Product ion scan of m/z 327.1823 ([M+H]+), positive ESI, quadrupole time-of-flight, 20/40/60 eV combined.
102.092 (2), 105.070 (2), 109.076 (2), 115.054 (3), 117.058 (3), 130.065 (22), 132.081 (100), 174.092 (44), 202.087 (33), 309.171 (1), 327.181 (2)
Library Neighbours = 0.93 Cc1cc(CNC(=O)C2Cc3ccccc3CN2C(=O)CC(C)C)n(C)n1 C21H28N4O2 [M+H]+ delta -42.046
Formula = C18H22N4O2
Fragments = 202.087 C12H12NO2+; 174.092 C11H12NO+; 132.081 C9H10N+; 130.065 C9H8N+; 117.058 C8H7N+
Smiles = n1(CCCNC(=O)C2Cc3ccccc3CN2C(C)=O)cccn1
Name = (3S)-2-acetyl-N-[3-(1H-pyrazol-1-yl)propyl]-1,2,3,4-tetrahydroisoquinoline-3-carboxamide
